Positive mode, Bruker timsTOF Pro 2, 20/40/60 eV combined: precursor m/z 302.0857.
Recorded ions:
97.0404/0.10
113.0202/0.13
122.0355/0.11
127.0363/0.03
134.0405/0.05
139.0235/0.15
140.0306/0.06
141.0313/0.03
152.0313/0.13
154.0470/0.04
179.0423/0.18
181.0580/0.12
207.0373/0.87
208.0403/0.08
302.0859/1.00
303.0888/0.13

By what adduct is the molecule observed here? [M+H]+
Precursor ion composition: C14H10F2N5O+
Product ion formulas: 207.0373 C10H5F2N2O+, 181.0580 C9H7F2N2+, 179.0423 C9H5F2N2+, 122.0355 C5H4N3O+, 113.0202 C6H3F2+, 97.0404 C4H5N2O+
Which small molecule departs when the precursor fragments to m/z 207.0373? C4H5N3
Formula: C14H9F2N5O
Detected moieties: amide, benzene ring, pyrazole, aryl fluoride
Connectivity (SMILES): O=C(Nc1cnccn1)c1ccn(-c2c(F)cccc2F)n1
